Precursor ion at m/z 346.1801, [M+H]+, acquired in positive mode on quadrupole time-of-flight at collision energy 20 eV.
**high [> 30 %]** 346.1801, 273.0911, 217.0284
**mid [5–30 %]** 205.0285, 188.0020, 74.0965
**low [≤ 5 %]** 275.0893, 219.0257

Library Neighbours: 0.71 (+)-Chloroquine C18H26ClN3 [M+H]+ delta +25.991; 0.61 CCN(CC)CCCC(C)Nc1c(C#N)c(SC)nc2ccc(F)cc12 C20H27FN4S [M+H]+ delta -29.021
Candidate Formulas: C23H23NO2 (-0.2 ppm), C15H27N3O4S (+1.7 ppm), C10H28ClN7O2S (+4.2 ppm); 46 CHNOPSFCl formulas within 10 ppm
Formula: C15H27N3O4S
Precursor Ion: C15H28N3O4S+
Smiles: CCN(CC)C(CNC(=O)c1ccc(S(=O)(=O)NC)o1)C(C)C
